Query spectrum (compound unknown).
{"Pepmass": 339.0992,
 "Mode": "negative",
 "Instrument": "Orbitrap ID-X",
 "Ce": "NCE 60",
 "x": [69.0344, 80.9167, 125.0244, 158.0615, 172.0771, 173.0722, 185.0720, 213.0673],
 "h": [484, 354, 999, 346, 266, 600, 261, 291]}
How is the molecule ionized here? [M-H]-
Molecular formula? C18H16N2O5
Top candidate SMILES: Cc1cc(=O)c(OCC(=O)Nc2ccc3c(C)cc(=O)[nH]c3c2)co1
